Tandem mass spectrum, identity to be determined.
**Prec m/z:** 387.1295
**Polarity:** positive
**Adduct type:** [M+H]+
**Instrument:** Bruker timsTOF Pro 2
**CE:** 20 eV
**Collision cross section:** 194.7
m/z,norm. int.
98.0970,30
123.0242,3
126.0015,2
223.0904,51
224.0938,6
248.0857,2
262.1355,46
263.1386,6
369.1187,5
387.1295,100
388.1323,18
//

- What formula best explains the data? C19H19FN4O2S
- What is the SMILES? O=C(Cc1cscn1)N1CCCCCC1c1noc(-c2ccc(F)cc2)n1
